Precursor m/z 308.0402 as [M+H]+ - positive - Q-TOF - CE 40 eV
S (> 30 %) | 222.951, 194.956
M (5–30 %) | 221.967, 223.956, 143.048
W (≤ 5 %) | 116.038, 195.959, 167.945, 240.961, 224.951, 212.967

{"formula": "C13H14BrN3O", "fragments": "222.951 C8H4BrN2O+; 221.967 C8H5BrN3+; 194.956 C7H4BrN2+", "smiles": "O=C(NCC1CCC1)c1cc(Br)cc2[nH]cnc12"}
